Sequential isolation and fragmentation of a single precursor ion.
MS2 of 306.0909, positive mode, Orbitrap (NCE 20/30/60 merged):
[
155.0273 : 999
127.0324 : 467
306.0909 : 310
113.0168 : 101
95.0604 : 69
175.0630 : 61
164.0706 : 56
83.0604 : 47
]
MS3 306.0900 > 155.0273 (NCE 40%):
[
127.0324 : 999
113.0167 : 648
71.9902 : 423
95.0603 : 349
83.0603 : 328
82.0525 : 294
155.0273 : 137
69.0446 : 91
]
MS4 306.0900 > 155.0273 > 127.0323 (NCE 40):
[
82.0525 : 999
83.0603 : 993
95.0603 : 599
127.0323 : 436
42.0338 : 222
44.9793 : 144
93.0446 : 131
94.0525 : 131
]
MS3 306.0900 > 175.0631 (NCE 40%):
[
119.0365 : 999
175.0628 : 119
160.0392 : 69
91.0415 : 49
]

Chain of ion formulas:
C14H16N3O3S+ -(C8H9NO2)-> C6H7N2OS+ -(CO)-> C5H7N2S+
C14H16N3O3S+ -(C4H7N2OS)-> C10H9NO2+
{"adduct": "[M+H]+", "formula": "C14H15N3O3S", "smiles": "Cn1ccnc1SCC(=O)Nc1ccc2c(c1)OCCO2", "name": "N-(2,3-dihydro-1,4-benzodioxin-6-yl)-2-[(1-methyl-1H-imidazol-2-yl)sulfanyl]acetamide"}
